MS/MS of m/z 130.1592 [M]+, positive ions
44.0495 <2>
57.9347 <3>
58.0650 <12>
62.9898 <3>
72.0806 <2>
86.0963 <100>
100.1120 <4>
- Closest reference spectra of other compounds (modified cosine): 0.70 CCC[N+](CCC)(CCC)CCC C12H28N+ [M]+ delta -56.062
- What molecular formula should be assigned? C8H20N+
- What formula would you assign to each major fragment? 100.1120 C6H14N+; 86.0963 C5H12N+
- Which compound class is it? Organic nitrogen compounds > Organonitrogen compounds > Quaternary ammonium salts
- Biosynthetic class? Fatty acids > Fatty acyls
- Any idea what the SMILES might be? CC[N+](CC)(CC)CC
- Identity: Tetraethylammonium
- Has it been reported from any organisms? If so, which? Allium sativum
- MS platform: Orbitrap ID-X
- Collision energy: NCE 60%
